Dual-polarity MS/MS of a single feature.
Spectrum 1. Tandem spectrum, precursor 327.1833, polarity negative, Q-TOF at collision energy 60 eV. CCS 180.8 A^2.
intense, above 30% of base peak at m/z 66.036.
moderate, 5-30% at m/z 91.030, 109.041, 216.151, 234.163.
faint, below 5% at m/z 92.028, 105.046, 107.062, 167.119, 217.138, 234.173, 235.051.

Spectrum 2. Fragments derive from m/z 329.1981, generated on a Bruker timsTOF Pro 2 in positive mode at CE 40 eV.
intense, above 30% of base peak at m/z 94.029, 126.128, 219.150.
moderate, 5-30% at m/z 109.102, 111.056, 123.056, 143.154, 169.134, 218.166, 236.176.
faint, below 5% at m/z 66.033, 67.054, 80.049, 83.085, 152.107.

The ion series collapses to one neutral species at 328.1906 from 327.1833 as [M-H]-, 328.1908 from 329.1981 as [M+H]+.
Question: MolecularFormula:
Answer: C18H24N4O2
Question: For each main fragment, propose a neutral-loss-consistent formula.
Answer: from the [M-H]- precursor, 234.163 C13H20N3O-, 216.151 C13H18N3-, 109.041 C5H5N2O-, 91.030 C5H3N2-, 66.036 C4H4N-
Question: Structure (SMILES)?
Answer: O=C(NCC(NC(=O)c1ccc[nH]1)C1CCCCC1)c1ccc[nH]1
